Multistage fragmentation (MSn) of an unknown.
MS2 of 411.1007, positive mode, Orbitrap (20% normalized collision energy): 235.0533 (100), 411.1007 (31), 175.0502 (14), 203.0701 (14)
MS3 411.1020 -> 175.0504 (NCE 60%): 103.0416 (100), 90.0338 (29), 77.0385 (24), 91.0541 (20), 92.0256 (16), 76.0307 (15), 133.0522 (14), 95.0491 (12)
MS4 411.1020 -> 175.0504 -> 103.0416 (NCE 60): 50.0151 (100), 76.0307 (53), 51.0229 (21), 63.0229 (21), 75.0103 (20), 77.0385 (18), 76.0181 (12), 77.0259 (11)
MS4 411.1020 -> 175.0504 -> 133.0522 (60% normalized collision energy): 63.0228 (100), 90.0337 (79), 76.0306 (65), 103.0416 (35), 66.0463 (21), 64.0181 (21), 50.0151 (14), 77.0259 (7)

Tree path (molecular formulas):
C21H19N2O5S+ -(C12H12O3S)-> C9H7N2O2+ -(CNO)-> C8H7NO+
Identify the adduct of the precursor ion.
[M+H]+
Candidate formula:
C21H18N2O5S
Which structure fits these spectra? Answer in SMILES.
COc1cccc(-c2nnc(SCCOc3ccc4c(C)cc(=O)oc4c3)o2)c1
